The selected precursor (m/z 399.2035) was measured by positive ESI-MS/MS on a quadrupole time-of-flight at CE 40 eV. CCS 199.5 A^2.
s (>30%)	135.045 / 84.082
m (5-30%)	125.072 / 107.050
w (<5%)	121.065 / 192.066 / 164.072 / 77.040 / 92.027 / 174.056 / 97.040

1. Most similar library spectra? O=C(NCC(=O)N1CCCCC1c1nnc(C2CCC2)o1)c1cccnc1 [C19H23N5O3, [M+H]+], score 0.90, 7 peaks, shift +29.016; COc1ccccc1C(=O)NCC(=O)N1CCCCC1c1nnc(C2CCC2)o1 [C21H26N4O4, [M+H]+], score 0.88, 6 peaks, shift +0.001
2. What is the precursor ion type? [M+H]+
3. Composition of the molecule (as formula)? C21H26N4O4
4. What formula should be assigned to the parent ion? C21H27N4O4+
5. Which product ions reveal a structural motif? 135.045 = methylenedioxybenzyl or methoxybenzoyl, 84.082 = tetrahydropyridinium (piperidine type)
6. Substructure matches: amide, methoxy, benzene ring, piperidine
7. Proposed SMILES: O=C(CNC(=O)c1cccc(OC)c1)N1CCCCC1c1nnc(C2CCC2)o1
